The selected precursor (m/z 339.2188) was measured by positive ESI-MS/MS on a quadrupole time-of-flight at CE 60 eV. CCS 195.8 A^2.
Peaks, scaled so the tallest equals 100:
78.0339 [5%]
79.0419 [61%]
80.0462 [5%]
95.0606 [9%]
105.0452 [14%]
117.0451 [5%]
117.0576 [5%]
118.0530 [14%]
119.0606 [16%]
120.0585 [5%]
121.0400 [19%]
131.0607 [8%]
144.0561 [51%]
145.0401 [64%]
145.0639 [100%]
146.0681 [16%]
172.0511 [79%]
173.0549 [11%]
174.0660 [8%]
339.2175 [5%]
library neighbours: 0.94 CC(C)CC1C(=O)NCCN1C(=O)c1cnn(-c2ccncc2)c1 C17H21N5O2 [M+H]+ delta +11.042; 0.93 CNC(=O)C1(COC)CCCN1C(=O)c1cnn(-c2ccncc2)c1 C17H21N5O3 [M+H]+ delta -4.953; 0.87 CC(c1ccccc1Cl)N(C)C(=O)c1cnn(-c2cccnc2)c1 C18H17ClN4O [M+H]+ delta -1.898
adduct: [M+H]+
neutral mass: 338.2107
formula: C20H26N4O
smiles: O=C(c1cnn(-c2ccncc2)c1)N1CCCCC12CCCCCC2
